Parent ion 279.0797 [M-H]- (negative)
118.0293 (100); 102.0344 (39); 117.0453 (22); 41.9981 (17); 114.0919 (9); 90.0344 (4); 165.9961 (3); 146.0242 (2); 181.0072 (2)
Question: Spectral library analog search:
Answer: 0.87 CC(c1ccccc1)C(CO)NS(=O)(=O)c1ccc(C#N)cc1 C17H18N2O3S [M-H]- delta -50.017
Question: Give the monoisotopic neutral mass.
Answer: 280.0882
Question: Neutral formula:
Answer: C13H16N2O3S
Question: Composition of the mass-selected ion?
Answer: C13H15N2O3S-
Question: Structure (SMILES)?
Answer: CC(C)CCC(=O)NS(=O)(=O)c1cccc(C#N)c1
Question: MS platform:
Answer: Orbitrap ID-X
Question: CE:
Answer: 60% (normalized)
